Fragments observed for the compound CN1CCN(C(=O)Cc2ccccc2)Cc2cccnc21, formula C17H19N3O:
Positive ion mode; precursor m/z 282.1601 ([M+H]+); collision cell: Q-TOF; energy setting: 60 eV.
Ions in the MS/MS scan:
65.039 = 7%; 91.054 = 100%; 92.050 = 24%; 121.076 = 8%; 132.068 = 9%; 133.077 = 63%; 135.092 = 18%; 147.092 = 9%
